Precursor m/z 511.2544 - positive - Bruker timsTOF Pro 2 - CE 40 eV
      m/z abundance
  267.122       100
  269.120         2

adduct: [2M+Na]+
formula: C13H16N4O
fragments: 267.122 C13H16N4NaO+
